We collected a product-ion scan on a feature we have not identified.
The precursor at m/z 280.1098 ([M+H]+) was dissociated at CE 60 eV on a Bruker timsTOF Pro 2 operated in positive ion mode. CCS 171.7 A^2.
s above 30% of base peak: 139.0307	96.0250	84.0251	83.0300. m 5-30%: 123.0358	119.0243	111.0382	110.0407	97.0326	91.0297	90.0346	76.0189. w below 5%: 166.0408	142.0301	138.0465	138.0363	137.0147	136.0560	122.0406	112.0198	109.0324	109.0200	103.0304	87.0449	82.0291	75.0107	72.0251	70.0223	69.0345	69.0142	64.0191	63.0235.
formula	C13H14FN3O3
smiles	CCOC1(c2nnc(-c3ccncc3F)o2)CCOC1
